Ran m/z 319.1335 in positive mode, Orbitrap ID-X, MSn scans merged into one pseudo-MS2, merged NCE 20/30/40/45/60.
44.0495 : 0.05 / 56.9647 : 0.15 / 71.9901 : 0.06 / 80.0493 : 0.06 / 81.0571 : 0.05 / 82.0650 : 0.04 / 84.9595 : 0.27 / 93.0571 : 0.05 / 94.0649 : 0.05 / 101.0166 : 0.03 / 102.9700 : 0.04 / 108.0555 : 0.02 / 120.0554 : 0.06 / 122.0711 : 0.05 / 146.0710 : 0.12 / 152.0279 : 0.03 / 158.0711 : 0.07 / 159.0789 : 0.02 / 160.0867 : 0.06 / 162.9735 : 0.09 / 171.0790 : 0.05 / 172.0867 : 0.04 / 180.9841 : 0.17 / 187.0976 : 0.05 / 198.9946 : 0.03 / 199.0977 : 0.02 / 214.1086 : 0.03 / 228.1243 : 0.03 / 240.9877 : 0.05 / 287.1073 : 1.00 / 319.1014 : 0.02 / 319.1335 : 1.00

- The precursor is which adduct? [M+H]+
- Top-ranked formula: C14H18N6OS
- Annotated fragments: 287.1073 C13H15N6S+, 160.0867 C9H10N3+, 158.0711 C9H8N3+, 146.0710 C8H8N3+, 120.0554 C6H6N3+, 94.0649 C6H8N+, 93.0571 C6H7N+, 80.0493 C5H6N+
- Compute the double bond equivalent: 9
- Translate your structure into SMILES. COCc1nsc(N2CC3CN(c4cnccn4)CC3C2)n1
